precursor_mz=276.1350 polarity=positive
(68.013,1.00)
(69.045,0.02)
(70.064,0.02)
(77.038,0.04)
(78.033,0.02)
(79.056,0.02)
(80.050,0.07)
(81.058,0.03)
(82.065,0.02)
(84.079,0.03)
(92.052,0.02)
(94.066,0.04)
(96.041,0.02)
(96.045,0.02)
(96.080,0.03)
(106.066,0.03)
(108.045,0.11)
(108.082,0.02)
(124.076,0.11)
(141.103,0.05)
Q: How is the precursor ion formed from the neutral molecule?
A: [M+H]+
Q: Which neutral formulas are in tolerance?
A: C14H17N3O3 (+2.7 ppm), C10H21F3NO2P (+5.5 ppm), C8H19F2N3O5 (-5.6 ppm); 17 CHNOPSFCl formulas within 10 ppm
Q: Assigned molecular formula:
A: C14H17N3O3
Q: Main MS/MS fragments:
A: 141.103 C7H13N2O+; 124.076 C7H10NO+; 108.045 C6H6NO+; 96.080 C6H10N+; 94.066 C6H8N+; 80.050 C5H6N+; 77.038 C6H5+; 68.013 C3H2NO+
Q: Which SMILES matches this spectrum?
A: O=C1NCC2C1CCCN2C(=O)c1conc1C1CC1
Q: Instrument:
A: Bruker timsTOF Pro 2
Q: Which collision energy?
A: 60 eV
Q: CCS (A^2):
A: 163.1
